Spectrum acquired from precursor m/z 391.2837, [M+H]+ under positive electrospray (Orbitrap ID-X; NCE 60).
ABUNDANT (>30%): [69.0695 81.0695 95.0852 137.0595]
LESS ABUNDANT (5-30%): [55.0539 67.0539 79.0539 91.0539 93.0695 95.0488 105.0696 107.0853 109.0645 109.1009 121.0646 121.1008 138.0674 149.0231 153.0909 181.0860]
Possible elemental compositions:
C18H39N4O3P (+1.1 ppm), C24H38O4 (-1.5 ppm), C17H38N6O2S (-3.3 ppm), C22H37F3O2 (+4.8 ppm), C25H34N4 (-4.9 ppm); 12 CHNOPSFCl formulas within 5 ppm
Empirical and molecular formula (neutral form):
C24H38O4
Predicted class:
Prenol lipids
NP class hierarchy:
Terpenoids > Meroterpenoids > Prenyl quinone meroterpenoids
Assigned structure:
COC1=C(OC)C(O)C(CC=C(C)CCC=C(C)CCC=C(C)C)C(C)C1=O
Name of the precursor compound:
antroquinonol
Organisms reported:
Taiwanofungus camphoratus
